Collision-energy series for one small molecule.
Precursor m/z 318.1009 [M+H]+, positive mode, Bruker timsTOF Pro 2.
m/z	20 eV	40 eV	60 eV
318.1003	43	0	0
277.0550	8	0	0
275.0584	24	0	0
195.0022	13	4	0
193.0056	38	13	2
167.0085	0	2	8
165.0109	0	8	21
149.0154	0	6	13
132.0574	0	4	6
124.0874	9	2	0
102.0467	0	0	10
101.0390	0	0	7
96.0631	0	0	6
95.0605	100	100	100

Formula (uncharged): C16H16ClN3O2
Translate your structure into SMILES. C1Oc2ccc(Cl)cc2C=C1C(=O)N(C)Cc1cnn(C)c1
Compound: 6-chloro-N-methyl-N-[(1-methyl-1H-pyrazol-4-yl)methyl]-2H-chromene-3-carboxamide
